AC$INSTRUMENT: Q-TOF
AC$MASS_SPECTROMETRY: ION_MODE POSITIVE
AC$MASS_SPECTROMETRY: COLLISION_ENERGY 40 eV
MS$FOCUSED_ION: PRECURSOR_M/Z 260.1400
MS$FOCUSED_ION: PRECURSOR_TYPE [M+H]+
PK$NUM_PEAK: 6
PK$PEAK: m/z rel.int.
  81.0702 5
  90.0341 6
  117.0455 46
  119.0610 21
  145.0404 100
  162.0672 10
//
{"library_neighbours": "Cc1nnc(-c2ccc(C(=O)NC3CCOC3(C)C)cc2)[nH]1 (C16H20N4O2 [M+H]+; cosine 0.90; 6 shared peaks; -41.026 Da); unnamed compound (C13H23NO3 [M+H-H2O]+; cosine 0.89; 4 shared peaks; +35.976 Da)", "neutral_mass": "259.1321", "formula": "C14H17N3O2", "smiles": "O=C(NC1CCCC(O)C1)c1ccc2[nH]cnc2c1"}
